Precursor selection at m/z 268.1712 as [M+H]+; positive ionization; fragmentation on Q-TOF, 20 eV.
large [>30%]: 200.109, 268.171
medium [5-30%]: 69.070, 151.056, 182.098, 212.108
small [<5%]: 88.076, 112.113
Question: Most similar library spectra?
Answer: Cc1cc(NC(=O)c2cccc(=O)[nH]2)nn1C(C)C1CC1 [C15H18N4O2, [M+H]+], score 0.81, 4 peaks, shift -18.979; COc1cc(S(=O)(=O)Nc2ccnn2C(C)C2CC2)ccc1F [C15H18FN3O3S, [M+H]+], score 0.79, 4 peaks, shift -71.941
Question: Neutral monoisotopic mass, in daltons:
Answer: 267.1635
Question: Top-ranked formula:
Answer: C15H22FNO2
Question: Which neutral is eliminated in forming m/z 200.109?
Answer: C5H8
Question: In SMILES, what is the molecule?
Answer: C1CC1C(C)N(C)CC(O)COc1ccc(F)cc1
Question: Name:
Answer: 1-[(1-cyclopropylethyl)(methyl)amino]-3-(4-fluorophenoxy)propan-2-ol
